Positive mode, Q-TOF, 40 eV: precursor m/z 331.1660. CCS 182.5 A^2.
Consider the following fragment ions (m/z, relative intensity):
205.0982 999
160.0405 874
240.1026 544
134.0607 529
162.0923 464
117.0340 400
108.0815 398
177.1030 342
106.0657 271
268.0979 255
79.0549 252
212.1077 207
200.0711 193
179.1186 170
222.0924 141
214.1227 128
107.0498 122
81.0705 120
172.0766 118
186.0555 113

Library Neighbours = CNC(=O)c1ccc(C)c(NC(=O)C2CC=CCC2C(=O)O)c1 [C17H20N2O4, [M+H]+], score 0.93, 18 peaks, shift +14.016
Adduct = [M+H]+
Candidate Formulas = C18H22N2O4 (+2.3 ppm), C14H26F3O3P (+4.7 ppm), C18H25ClF2O (+7.6 ppm); 48 CHNOPSFCl formulas within 10 ppm
Formula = C18H22N2O4
Precursor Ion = C18H23N2O4+
Groups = carboxylic acid, amide, benzene ring
Smiles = c1cc(C)c(NC(=O)C2CC=CCC2C(=O)O)cc1C(=O)NCC
Name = 6-{[5-(ethylcarbamoyl)-2-methylphenyl]carbamoyl}cyclohex-3-ene-1-carboxylic acid
